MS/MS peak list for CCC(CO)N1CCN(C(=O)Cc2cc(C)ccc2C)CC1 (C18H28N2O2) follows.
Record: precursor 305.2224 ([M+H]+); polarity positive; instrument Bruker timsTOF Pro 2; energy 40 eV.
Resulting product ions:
M/Z	norm. int.	label
84.068	2	C4H8N2+
85.076	2	C4H9N2+
87.092	34	C4H11N2+
91.055	6	C7H7+
116.108	7	C6H14NO+
119.086	100	C9H11+
141.139	4	C8H17N2+
157.134	2	C8H17N2O+
159.150	36	C8H19N2O+
190.124	5	C12H16NO+
216.139	4	C14H18NO+
Collision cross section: 172.4
